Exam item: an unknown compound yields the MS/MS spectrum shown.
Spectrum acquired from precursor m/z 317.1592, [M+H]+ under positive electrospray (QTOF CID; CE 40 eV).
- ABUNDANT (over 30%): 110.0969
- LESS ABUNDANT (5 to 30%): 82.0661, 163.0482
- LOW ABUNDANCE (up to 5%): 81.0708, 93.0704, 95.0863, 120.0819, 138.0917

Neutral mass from [M+H]+: 317.1592 - 1.0073 = 316.1519 Da.
Elemental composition C14H19F3N4O (+2.6 ppm, RDBE 6), picked from 37 formulas within 10 ppm.
Main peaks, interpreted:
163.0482 C6H6F3N2+, loss of C8H14N2O
110.0969 C7H12N+, loss of C7H8F3N3O
82.0661 C5H8N+, loss of C9H12F3N3O
These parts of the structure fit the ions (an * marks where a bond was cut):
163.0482 *Cc1cc(C(F)(F)F)n(C)n1
110.0969 *C12CCCC1NCC2
With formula C14H19F3N4O, the structure that explains the spectrum is Cn1nc(CNC(=O)C23CCCC2NCC3)cc1C(F)(F)F.
WARNING: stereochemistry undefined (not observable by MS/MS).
